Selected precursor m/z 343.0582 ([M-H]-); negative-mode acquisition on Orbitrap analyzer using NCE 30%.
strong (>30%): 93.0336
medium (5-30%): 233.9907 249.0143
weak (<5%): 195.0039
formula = C17H16N2O2S2
smiles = CSc1ccc2nc(NC(=O)CCOc3ccccc3)sc2c1
